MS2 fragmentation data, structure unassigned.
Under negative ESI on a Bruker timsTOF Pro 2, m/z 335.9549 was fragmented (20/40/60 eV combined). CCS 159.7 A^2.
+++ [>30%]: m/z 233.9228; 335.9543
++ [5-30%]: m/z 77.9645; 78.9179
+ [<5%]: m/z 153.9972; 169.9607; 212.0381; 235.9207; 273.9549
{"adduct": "[M-H]-", "formula": "C10H12BrNO5S", "groups": "carboxylic acid, alcohol, sulfonamide, benzene ring, aryl bromide", "smiles": "OC(=O)C(C)(O)CNS(=O)(=O)c1ccccc1Br"}
